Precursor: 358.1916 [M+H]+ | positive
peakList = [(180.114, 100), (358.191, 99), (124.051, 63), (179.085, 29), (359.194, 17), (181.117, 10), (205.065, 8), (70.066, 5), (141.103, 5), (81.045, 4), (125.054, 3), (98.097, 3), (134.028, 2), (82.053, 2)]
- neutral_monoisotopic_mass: 357.1835
- Give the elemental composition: C15H27N5O3S
- Annotate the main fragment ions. 180.114 C9H14N3O+; 124.051 C5H6N3O+; 81.045 C4H5N2+; 70.066 C4H8N+
- Annotated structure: CCCCn1ncc(NC(=O)N2CCC(S(=O)(=O)NCC)C2)c1C
- Identity: N-(1-butyl-5-methyl-1H-pyrazol-4-yl)-3-(ethylsulfamoyl)pyrrolidine-1-carboxamide
- Instrument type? Bruker timsTOF Pro 2
- Energy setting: 20/40/60 eV combined
- Collision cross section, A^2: 189.8
